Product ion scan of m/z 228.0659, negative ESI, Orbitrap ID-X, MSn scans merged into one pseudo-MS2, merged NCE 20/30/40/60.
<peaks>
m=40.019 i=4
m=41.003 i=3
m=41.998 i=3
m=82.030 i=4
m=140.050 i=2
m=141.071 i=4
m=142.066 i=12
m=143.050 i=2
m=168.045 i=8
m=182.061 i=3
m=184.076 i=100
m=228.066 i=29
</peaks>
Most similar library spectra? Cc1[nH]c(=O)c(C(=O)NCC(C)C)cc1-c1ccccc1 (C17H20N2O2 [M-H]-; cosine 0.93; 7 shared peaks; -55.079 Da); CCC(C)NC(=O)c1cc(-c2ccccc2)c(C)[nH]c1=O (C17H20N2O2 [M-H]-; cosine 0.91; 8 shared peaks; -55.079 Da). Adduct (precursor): [M-H]-. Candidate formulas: C8H12ClN5O (+0.6 ppm), C7H12N5O2P (+1.4 ppm), C11H13F2NS (-2.2 ppm), C13H11NO3 (-3.1 ppm); 7 CHNOPSFCl formulas within 5 ppm. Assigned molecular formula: C13H11NO3. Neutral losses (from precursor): CO2 (carbon dioxide) to 184.076. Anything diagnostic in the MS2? 41.998 = cyanate. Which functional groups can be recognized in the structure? carboxylic acid, benzene ring, pyridine. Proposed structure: Cc1[nH]c(=O)c(C(=O)O)cc1-c1ccccc1.
